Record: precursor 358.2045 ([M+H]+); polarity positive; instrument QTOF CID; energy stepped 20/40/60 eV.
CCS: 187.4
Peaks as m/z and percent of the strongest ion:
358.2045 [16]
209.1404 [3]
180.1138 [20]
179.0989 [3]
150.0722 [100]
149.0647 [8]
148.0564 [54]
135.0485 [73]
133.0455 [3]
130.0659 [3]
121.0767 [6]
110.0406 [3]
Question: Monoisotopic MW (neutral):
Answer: 357.1965
Question: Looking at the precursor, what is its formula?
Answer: C19H25FN5O+
Question: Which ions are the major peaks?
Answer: 150.0722 C9H9FN+; 148.0564 C9H7FN+; 135.0485 C8H6FN+
Question: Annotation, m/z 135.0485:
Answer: C8H6FN+
Question: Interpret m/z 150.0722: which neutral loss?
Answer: C10H16N4O
Question: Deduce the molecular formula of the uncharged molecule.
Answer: C19H24FN5O
Question: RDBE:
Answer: 10
Question: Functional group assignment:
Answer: lactam, secondary amine, pyridine, pyrazole, aryl fluoride
Question: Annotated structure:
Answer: CN1C(=O)CC(CNC(c2cncc(F)c2)C2CC2)C1c1cnn(C)c1
